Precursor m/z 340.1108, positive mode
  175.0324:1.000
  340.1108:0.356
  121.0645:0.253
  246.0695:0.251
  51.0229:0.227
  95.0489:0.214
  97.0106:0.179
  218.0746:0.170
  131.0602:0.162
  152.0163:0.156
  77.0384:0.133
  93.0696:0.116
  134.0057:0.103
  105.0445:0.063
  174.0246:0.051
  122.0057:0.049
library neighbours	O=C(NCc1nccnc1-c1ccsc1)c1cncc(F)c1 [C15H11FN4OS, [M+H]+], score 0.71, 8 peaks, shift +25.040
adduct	[M+H]+
formula	C18H17N3O2S
fragments	246.0695 C12H12N3OS+, 175.0324 C9H7N2S+, 121.0645 C8H9O+
smiles	CC(Oc1ccccc1)C(=O)NCc1nccnc1-c1ccsc1
instrument	Orbitrap ID-X, MSn scans merged into one pseudo-MS2
collision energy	NCE 20/30/40/60 merged
